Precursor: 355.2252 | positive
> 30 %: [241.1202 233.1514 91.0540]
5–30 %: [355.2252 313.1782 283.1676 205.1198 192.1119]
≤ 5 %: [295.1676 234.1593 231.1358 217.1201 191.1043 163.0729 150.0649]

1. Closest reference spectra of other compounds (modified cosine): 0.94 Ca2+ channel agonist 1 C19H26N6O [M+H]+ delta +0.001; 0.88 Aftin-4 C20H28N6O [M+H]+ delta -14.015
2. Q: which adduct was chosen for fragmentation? [M+H]+
3. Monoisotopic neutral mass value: 354.2168
4. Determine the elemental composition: C19H26N6O
5. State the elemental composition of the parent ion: C19H27N6O+
6. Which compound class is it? Organoheterocyclic compounds > Imidazopyrimidines > Purines and purine derivatives
7. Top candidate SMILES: CCC(CO)Nc1nc(NCc2ccccc2)c2ncn(C(C)C)c2n1
8. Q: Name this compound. roscovitine
9. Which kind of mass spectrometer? Orbitrap ID-X
10. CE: NCE 45%
